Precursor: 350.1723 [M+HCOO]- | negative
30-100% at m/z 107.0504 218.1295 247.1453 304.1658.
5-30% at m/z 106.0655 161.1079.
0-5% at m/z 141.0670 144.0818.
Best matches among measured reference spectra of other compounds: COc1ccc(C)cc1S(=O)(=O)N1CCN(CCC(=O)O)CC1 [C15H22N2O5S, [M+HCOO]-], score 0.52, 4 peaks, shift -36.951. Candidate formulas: C16H23N3O3 (+0.5 ppm), C9H20FN9O2 (+5.6 ppm), C14H20FN7 (-7.6 ppm); 15 CHNOPSFCl formulas within 10 ppm. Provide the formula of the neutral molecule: C16H23N3O3. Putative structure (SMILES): CCC(Oc1ccccc1C)C(=O)N1CC(NC(=O)NC)C1. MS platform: Bruker timsTOF Pro 2. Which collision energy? 20/40/60 eV combined. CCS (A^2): 189.4.
